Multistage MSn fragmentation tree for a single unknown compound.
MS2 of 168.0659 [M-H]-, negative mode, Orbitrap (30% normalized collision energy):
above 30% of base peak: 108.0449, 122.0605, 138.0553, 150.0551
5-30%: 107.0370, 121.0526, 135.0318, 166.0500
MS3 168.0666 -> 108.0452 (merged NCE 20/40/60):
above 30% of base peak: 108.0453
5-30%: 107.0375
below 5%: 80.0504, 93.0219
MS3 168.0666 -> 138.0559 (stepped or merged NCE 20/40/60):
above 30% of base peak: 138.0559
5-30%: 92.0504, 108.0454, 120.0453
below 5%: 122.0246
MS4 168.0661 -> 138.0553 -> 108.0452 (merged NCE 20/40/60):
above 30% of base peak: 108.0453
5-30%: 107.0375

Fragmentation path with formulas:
C8H10NO3- -(C2H4O2)-> C6H6NO-
C8H10NO3- -(CH2O)-> C7H8NO2- -(CH2O)-> C6H6NO-
formula	C8H11NO3
class	Organoheterocyclic compounds > Pyridines and derivatives > Pyridoxines
smiles	Cc1ncc(CO)c(CO)c1O
name	pyridoxine
reported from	Homo sapiens, Escherichia coli
